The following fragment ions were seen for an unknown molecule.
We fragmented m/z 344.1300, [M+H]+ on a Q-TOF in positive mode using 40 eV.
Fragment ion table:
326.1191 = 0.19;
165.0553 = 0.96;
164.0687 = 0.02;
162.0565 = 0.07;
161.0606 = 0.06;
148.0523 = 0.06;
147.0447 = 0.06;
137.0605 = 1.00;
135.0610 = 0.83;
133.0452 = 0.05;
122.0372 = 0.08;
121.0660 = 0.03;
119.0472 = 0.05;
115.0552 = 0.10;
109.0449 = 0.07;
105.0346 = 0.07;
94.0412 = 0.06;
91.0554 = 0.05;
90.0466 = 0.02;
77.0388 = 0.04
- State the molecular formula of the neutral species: C19H18FNO4
- SMILES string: COc1cc(CNC(=O)C2(c3ccc(F)cc3)CC2)ccc1C(=O)O
